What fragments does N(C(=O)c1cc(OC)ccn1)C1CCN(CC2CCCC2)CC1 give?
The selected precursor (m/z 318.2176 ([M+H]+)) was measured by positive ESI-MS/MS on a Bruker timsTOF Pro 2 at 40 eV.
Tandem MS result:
70.065 [0.046], 81.070 [0.029], 83.086 [0.105], 84.081 [0.238], 98.097 [0.837], 108.045 [0.092], 110.060 [0.036], 112.112 [0.035], 135.056 [0.145], 136.040 [0.087], 153.066 [0.088], 164.144 [0.062], 166.159 [1.000], 191.082 [0.090], 219.113 [0.089], 318.218 [0.084]
CCS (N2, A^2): 180.4
